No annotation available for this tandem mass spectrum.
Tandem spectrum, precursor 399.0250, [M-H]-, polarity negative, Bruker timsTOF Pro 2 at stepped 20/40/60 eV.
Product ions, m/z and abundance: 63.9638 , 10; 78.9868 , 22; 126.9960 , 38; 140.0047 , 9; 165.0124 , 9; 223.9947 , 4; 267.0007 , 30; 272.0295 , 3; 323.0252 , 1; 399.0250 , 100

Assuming [M-H]-, what neutral mass results? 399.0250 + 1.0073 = 400.0323 Da.
formula_candidates=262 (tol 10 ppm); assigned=C16H17ClN2O4S2; error=+1.1 ppm; rdbe=9
Peak-by-peak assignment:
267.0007 C11H8ClN2O2S-, loss of C5H8O2S
165.0124 C7H5N2OS-, loss of C9H11ClO3S
126.9960 C6H4ClO-, loss of C10H12N2O3S2
78.9868 CH3O2S-, loss of C15H13ClN2O2S
63.9638 O2S-, loss of C16H16ClN2O2S
Fragments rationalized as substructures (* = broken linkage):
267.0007 *NC(=O)c1csc(COc2ccc(Cl)cc2)n1
126.9960 *Oc1ccc(Cl)cc1
Best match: 2-[(4-chlorophenoxy)methyl]-N-(3-methyl-1,1-dioxo-1lambda6-thiolan-3-yl)-1,3-thiazole-4-carboxamide (C16H17ClN2O4S2), SMILES CC1(NC(=O)c2csc(COc3ccc(Cl)cc3)n2)CCS(=O)(=O)C1
